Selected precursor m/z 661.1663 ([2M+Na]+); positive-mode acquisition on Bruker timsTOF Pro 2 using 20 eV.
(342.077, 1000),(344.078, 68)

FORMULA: C16H17NO4S
